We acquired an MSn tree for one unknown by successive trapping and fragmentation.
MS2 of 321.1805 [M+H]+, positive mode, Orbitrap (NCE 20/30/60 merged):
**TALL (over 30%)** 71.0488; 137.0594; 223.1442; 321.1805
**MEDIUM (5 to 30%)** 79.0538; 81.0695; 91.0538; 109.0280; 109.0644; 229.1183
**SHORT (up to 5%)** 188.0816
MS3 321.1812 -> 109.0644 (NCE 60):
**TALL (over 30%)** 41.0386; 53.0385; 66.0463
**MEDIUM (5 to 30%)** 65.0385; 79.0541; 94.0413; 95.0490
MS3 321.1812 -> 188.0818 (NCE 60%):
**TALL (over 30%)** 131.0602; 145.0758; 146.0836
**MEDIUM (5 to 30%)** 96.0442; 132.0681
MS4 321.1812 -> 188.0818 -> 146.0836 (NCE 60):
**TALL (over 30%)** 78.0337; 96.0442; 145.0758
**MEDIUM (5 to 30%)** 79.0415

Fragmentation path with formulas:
C17H25N2O4+ -(C10H16N2O3)-> C7H9O+
C17H25N2O4+ -(C5H13N2O2)-> C12H12O2+
- Formula: C17H24N2O4
- What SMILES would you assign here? CC(C)c1ccoc1C(=O)N1CCN(C(=O)C2CCCO2)CC1
